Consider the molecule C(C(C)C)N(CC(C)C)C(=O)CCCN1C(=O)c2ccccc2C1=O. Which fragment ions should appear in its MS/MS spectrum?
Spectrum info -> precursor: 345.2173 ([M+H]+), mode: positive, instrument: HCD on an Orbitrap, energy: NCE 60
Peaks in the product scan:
160.0391:100 188.0706:34 130.1588:23 57.0697:23 148.0391:14 86.0597:13 142.1224:12 74.0961:11 130.0285:11 198.1853:5 108.0443:5 172.0756:5
